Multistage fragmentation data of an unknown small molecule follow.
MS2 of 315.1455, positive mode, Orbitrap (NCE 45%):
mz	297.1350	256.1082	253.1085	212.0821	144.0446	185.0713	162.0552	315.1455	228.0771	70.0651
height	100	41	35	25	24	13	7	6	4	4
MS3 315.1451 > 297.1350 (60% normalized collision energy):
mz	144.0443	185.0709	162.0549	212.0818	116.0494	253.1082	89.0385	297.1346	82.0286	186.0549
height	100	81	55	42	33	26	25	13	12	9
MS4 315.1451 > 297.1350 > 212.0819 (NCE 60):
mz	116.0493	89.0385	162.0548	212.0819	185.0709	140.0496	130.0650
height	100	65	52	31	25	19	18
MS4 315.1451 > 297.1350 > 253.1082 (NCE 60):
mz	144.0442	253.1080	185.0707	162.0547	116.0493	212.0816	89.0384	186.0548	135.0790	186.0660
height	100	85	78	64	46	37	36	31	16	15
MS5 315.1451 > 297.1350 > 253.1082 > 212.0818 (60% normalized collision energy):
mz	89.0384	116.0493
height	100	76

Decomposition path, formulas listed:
C16H19N4O3+ -(H2O)-> C16H17N4O2+ -(C4H7NO)-> C12H10N3O+
C16H19N4O3+ -(H2O)-> C16H17N4O2+ -(C2H4O)-> C14H13N4O+ -(C2H3N)-> C12H10N3O+
Ionization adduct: [M+H]+. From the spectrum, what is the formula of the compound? C16H18N4O3. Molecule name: 2-((6-Methyl-2-morpholin-4-ylpyrimidin-4-yl)amino)benzoic acid. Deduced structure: Cc1cc(Nc2ccccc2C(=O)O)nc(N2CCOCC2)n1.
